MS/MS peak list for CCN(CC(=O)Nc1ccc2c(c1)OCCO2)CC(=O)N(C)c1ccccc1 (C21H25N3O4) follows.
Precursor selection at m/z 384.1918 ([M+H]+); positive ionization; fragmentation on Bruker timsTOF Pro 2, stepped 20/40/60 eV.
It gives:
Short (<5%): 108.045, 136.052, 148.077
Medium (5-30%): 384.192
Tall (>30%): 120.081, 164.071, 205.134, 249.124
CCS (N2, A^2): 196.9
